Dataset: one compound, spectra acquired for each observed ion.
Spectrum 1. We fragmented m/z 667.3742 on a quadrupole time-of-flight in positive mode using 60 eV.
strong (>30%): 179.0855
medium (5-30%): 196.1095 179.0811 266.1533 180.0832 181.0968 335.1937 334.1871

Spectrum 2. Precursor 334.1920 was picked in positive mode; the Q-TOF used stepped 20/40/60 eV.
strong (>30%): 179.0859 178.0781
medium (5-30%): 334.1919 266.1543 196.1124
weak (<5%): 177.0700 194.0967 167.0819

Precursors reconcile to 333.1835 from 667.3742 as [2M+H]+, 333.1847 from 334.1920 as [M+H]+.
Question: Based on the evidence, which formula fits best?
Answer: C21H23N3O
Question: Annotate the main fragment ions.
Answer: from the [M+H]+ precursor, 266.1543 C18H20NO+, 196.1124 C14H14N+, 179.0859 C14H11+, 178.0781 C14H10+
Question: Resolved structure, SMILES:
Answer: CC(C)C(=O)NCc1ccccc1-c1ccc(Cn2ccnc2)cc1
